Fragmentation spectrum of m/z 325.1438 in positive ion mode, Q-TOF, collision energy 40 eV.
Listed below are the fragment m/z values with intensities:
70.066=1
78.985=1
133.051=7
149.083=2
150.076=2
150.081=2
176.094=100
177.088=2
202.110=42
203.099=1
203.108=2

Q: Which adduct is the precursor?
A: [M+H]+
Q: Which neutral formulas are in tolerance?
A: C13H20N6O2S (-1.0 ppm), C14H22F2O6 (-5.9 ppm), C18H17FN4O (-6.5 ppm), C12H22ClF5N2 (-8.2 ppm); 49 CHNOPSFCl formulas within 10 ppm
Q: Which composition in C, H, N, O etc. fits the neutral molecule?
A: C13H20N6O2S
Q: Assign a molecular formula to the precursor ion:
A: C13H21N6O2S+
Q: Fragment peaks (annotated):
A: 202.110 C10H12N5+; 176.094 C8H10N5+; 133.051 C6H5N4+
Q: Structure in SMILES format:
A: Cn1ncc2c(N3CCN(CCS(C)(=O)=O)CC3)ncnc21
